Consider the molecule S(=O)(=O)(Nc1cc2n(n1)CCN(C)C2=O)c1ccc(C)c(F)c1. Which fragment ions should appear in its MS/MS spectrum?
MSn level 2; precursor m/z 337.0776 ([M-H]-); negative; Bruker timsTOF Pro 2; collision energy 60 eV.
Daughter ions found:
dominant, 30-100%: 89.0395 109.0460
intermediate, 5-30%: 125.0407 165.0783 173.0088
Ion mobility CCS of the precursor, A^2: 246.1
